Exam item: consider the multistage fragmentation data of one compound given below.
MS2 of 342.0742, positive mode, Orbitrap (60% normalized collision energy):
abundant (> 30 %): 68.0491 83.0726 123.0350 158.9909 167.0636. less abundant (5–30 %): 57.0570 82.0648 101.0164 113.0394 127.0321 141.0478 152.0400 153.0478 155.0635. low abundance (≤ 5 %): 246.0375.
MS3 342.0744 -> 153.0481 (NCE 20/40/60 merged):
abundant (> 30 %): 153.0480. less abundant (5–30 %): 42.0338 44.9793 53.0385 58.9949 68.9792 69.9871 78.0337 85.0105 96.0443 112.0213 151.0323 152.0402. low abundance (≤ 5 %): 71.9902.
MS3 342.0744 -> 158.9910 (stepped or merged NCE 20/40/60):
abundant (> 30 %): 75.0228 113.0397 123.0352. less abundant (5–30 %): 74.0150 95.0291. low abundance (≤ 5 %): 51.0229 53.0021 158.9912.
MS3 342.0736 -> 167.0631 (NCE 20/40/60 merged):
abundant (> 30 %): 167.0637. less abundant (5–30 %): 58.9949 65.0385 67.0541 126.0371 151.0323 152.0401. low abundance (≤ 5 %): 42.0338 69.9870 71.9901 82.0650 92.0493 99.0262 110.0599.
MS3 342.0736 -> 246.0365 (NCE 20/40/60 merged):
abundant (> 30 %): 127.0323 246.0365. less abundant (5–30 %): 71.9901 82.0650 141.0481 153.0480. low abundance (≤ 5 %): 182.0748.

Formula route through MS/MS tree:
C14H17FN3O2S2+ -(C7H8FNO2S)-> C7H9N2S+
C14H17FN3O2S2+ -(C8H13N3S)-> C6H4FO2S+
C14H17FN3O2S2+ -(C6H6FNO2S)-> C8H11N2S+
C14H17FN3O2S2+ -(C6H5F)-> C8H12N3O2S2+
1. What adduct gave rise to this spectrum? [M+H]+
2. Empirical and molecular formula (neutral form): C14H16FN3O2S2
3. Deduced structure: Cc1nnc(C2CCCN(S(=O)(=O)c3ccc(F)cc3)C2)s1
